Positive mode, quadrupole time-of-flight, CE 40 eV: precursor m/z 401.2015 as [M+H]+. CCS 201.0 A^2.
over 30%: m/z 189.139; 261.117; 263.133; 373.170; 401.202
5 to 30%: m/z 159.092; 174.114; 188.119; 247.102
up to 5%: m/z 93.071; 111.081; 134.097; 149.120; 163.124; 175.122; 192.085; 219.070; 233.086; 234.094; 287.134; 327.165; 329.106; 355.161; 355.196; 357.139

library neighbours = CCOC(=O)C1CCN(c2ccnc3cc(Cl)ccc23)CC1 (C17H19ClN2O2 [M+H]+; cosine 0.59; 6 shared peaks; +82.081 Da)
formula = C21H28N4O2S
smiles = CCN(CC)c1ccc(-c2nnc(SCC3CC4(CCC4)C(=O)O3)n2C)cc1
